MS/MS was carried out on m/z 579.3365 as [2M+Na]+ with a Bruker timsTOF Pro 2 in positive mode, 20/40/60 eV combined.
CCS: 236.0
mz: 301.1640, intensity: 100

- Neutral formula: C14H22N4O2
